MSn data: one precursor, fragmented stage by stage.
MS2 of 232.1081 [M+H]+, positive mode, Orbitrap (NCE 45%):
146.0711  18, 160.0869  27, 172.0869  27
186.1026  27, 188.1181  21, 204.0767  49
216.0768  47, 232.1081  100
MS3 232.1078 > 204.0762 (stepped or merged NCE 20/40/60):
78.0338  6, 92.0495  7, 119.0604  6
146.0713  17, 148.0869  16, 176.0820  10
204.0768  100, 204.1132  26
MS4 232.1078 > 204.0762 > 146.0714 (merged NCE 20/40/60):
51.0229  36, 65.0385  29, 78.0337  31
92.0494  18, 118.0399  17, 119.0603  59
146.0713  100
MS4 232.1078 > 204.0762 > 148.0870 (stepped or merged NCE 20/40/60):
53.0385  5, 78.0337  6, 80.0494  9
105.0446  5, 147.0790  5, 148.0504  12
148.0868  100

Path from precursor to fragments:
C12H14N3O2+ -(C2H4)-> C10H10N3O2+ -(C2H2O2)-> C8H8N3+
C12H14N3O2+ -(C2H4)-> C10H10N3O2+ -(C2O2)-> C8H10N3+
Provide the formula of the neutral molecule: C12H13N3O2. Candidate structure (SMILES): Cc1nn(C)c2nc(C3CC3)cc(C(=O)O)c12. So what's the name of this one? 6-cyclopropyl-1,3-dimethyl-1H-pyrazolo[3,4-b]pyridine-4-carboxylic acid.
